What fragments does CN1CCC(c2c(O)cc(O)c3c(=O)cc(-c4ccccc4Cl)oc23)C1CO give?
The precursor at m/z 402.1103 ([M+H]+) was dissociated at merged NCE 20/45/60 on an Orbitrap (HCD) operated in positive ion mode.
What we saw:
m/z 402.110 intensidad 100 (C21H21ClNO5+)
m/z 359.068 intensidad 28 (C19H16ClO5+)
m/z 341.057 intensidad 30 (C19H14ClO4+)
m/z 329.057 intensidad 4 (C18H14ClO4+)
m/z 326.034 intensidad 4 (C18H11ClO4+)
m/z 315.042 intensidad 10 (C17H12ClO4+)
m/z 313.026 intensidad 4 (C17H10ClO4+)
m/z 301.026 intensidad 7 (C16H10ClO4+)
m/z 289.026 intensidad 9 (C15H10ClO4+)
m/z 138.994 intensidad 6
m/z 70.065 intensidad 8 (C4H8N+)
m/z 44.049 intensidad 44 (C2H6N+)
